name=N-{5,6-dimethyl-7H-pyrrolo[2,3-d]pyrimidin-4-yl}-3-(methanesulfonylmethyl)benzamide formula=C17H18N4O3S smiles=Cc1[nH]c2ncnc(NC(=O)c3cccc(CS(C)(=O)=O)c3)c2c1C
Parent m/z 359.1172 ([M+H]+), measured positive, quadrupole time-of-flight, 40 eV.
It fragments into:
89.0387 (5%) [C7H5+]
90.0468 (22%) [C7H6+]
118.0419 (81%)
146.0718 (53%) [C8H8N3+]
161.0818 (3%) [C8H9N4+]
164.0822 (16%)
197.0271 (22%) [C9H9O3S+]
261.1122 (3%) [C16H13N4+]
262.1212 (22%)
279.1253 (5%) [C16H15N4O+]
280.1322 (100%) [C16H16N4O+]
CCS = 182.1
